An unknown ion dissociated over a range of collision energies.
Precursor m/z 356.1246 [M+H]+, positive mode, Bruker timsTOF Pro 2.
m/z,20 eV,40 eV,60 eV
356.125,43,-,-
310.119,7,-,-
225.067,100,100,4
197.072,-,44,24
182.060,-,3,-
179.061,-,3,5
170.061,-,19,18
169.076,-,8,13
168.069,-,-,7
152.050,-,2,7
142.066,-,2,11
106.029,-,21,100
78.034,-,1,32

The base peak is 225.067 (C13H9N2O2+) when the collision energy is low and 106.029 (C6H4NO+) when it is high.
FRAGMENTS	225.067 C13H9N2O2+, 197.072 C12H9N2O+, 170.061 C11H8NO+, 169.076 C11H9N2+, 142.066 C10H8N+, 106.029 C6H4NO+, 78.034 C5H4N+
FORMULA	C18H17N3O5
SMILES	O=C(Nc1cccc(C(=O)N2CCOC(C(=O)O)C2)c1)c1cccnc1
NAME	4-[3-(pyridine-3-amido)benzoyl]morpholine-2-carboxylic acid
